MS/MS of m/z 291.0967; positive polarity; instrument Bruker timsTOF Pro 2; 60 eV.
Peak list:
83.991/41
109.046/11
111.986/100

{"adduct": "[M+H]+", "formula": "C15H15FN2OS", "smiles": "O=C(c1cscn1)N1CCC(Cc2ccc(F)cc2)C1"}
